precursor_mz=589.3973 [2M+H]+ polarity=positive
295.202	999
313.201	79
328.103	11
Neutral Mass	294.1943
Formula	C16H26N2O3
Instrument	Bruker timsTOF Pro 2
Collision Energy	20 eV
Ccs	236.3
